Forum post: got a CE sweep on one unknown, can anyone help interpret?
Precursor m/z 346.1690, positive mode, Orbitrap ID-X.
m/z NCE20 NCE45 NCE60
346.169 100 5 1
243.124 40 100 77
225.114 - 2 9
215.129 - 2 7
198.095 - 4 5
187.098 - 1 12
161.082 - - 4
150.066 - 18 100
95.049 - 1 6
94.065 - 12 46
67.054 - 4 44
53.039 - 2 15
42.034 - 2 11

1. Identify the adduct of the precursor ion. [M+H]+
2. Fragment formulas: 243.124 C13H15N4O+; 187.098 C10H11N4+; 94.065 C6H8N+; 67.054 C5H7+; 53.039 C4H5+; 42.034 C2H4N+
3. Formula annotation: C17H23N5OS
4. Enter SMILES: Cn1c(N2CCCC(C(=O)N3CCSCC3)C2)nc2cccnc21
